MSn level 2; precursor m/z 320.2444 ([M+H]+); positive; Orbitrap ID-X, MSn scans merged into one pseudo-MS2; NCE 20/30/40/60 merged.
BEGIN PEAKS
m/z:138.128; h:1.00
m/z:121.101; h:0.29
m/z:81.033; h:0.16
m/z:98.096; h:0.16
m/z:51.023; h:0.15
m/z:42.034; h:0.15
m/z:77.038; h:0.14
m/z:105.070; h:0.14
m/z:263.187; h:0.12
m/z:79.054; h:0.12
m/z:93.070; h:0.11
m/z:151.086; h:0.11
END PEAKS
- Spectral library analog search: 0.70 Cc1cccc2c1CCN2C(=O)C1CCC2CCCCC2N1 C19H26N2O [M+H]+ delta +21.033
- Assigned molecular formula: C17H29N5O
- Interpreted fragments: 263.187 C14H23N4O+; 138.128 C9H16N+; 121.101 C9H13+; 98.096 C6H12N+; 79.054 C6H7+; 77.038 C6H5+; 51.023 C4H3+; 42.034 C2H4N+
- Elucidated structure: N(N=C1CC(C)(C)NC(C)(C)C1)C(=O)c1cc(C(C)(C)C)[nH]n1
